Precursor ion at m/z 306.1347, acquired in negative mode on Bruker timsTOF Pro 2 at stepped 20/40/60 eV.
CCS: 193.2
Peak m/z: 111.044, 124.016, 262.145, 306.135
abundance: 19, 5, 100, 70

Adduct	[M-H]-
Candidate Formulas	C16H21NO5 (0.0 ppm), C11H22ClN5O3 (+2.8 ppm), C17H22FNOS (+4.4 ppm), C11H22ClF4N3 (-6.1 ppm); 24 CHNOPSFCl formulas within 10 ppm
Formula	C16H21NO5
Fragments	262.145 C15H20NO3-; 124.016 C6H4O3-; 111.044 C6H7O2-
Neutral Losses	CO2 (carbon dioxide) to 262.145
Smiles	COCc1ccc(C(=O)N2C(C(=O)O)CC3CCCCC32)o1
